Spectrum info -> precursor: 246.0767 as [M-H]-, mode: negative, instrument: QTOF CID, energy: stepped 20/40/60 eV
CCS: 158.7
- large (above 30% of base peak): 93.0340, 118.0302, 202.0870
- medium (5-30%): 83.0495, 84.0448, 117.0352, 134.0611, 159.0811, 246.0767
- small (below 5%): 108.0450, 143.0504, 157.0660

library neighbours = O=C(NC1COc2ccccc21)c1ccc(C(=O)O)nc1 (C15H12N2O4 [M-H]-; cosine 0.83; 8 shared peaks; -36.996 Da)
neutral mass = 247.0845
candidate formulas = C13H13NO4 (-1.9 ppm), C14H14FNS (+3.6 ppm), C10H14FNO5 (-6.6 ppm); 12 CHNOPSFCl formulas within 10 ppm
formula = C13H13NO4
neutral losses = CO2 (carbon dioxide) to 202.0870
rdbe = 8
smiles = O=C(O)C1(C(=O)NC2COc3ccccc32)CC1
